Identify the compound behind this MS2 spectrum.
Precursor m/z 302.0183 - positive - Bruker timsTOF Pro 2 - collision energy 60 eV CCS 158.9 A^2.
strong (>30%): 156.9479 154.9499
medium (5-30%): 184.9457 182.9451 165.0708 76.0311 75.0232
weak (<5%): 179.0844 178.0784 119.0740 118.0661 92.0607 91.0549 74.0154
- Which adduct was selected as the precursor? [M+H-CH3OH]+
- What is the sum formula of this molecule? C16H16BrNO2
- In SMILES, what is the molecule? COCc1cccc(CNC(=O)c2ccc(Br)cc2)c1
